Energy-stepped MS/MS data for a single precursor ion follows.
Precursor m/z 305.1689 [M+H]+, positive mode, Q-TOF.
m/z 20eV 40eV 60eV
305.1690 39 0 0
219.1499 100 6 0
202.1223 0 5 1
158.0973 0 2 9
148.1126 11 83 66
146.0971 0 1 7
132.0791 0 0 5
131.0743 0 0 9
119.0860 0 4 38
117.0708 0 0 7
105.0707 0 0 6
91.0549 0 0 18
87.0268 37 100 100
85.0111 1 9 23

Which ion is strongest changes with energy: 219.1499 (C13H19N2O+) at the low end, 87.0268 (C4H7S+) at the high end.
1. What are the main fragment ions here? 219.1499 C13H19N2O+; 148.1126 C10H14N+; 119.0860 C9H11+; 91.0549 C7H7+; 87.0268 C4H7S+; 85.0111 C4H5S+
2. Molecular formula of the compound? C17H24N2OS
3. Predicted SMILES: Cc1cc(C)c(N2CCC(NC3CCSC3)C2=O)c(C)c1
